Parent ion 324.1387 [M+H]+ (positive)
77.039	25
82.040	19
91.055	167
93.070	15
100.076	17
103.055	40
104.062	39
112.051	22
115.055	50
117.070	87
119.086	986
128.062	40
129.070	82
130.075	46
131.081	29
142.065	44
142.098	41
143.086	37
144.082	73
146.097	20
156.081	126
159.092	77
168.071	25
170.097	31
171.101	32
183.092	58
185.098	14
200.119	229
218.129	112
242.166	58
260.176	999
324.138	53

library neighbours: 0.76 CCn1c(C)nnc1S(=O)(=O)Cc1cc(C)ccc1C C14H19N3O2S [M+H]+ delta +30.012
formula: C15H21N3O3S
diagnostic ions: 91.055 = benzyl/tropylium, 77.039 = phenyl
smiles: CCCn1c(CO)nnc1S(=O)(=O)Cc1c(C)cccc1C
instrument: Bruker timsTOF Pro 2
collision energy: 20/40/60 eV combined
ccs: 171.0
